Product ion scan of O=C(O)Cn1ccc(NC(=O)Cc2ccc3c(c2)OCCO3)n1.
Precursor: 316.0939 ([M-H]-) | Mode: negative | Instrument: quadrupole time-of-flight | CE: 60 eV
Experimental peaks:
# abundant [>30%]
121.0290 [C7H5O2-], 93.0337 [C6H5O-], 123.0443 [C7H7O2-]
# low abundance [<5%]
105.0342 [C7H5O-], 147.0094 [C8H3O3-], 92.0274 [C4H2N3-]
